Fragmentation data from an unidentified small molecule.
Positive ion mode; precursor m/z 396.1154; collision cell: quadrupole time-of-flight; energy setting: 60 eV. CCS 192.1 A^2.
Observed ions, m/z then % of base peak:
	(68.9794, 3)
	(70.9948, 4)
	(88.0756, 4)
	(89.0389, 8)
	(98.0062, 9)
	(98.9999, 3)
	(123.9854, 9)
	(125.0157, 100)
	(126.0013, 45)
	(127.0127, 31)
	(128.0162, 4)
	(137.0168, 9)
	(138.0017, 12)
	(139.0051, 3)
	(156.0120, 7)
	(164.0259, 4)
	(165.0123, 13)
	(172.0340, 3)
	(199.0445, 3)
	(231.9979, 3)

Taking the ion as [M+H]+, the neutral mass is 396.1154 - 1.0073 = 395.1081 Da.
For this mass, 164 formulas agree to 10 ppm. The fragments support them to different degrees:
C13H17ClF3N7O2 -0.8 ppm, 100%
C14H15F2N9OS -1.8 ppm, 100%
C18H22ClN3O3S +2.7 ppm, 100%
C18H22ClN3O3S or C13H17ClF3N7O2? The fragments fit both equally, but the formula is C18H22ClN3O3S (+2.7 ppm, RDBE 9).
The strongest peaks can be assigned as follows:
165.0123 C7H5N2OS+, loss of C11H18ClNO2
138.0017 C6H4NOS+, loss of C12H19ClN2O2
126.0013 C5H4NOS+, loss of C13H19ClN2O2
125.0157 C7H6Cl+, loss of C11H17N3O3S; chlorobenzyl
98.0062 C4H4NS+, loss of C14H19ClN2O3
Structural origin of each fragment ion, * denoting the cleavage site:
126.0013 *c1scnc1COC
125.0157 *C(*)c1ccc(Cl)cc1
98.0062 *Cc1ncsc1*
What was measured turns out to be COCc1ncsc1C(=O)NCC(c1ccc(Cl)cc1)N1CCOCC1, i.e. C18H22ClN3O3S.
